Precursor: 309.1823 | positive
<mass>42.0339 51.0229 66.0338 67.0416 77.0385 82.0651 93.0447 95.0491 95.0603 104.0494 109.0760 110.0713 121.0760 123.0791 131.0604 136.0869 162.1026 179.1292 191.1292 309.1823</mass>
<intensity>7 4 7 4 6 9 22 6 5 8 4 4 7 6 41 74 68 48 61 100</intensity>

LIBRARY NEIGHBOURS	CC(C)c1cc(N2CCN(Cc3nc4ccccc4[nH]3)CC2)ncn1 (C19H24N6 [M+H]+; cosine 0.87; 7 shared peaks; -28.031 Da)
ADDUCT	[M+H]+
FORMULA	C17H20N6
FRAGMENTS	191.1292 C10H15N4+; 179.1292 C9H15N4+; 162.1026 C9H12N3+; 136.0869 C7H10N3+; 131.0604 C8H7N2+
SMILES	c1cccc2[nH]c(CN3CCN(c4ccnc(C)n4)CC3)nc12
INSTRUMENT	Orbitrap ID-X, MSn scans merged into one pseudo-MS2
COLLISION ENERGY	stepped or merged NCE 20/30/40/45/60
